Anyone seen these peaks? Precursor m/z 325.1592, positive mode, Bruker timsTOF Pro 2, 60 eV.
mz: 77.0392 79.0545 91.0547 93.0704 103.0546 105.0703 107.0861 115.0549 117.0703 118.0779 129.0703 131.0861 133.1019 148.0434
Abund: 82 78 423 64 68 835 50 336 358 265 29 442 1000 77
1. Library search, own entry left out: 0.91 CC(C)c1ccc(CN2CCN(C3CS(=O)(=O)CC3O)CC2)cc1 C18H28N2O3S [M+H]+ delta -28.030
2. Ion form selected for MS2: [M+H]+
3. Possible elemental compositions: C16H24N2O3S (+3.6 ppm), C14H21FN6S (-4.1 ppm), C19H20F4 (+5.6 ppm), C13H28N2O3S2 (-6.8 ppm); 39 CHNOPSFCl formulas within 10 ppm
4. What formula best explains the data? C16H24N2O3S
5. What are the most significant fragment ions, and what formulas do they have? 133.1019 C10H13+, 131.0861 C10H11+, 105.0703 C8H9+
6. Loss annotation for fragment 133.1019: C6H12N2O3S
7. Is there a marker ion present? 91.0547 = benzyl/tropylium; 77.0392 = phenyl
8. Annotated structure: Cc1ccc(C(C)NC(=O)CN2CCS(=O)(=O)CC2)cc1C
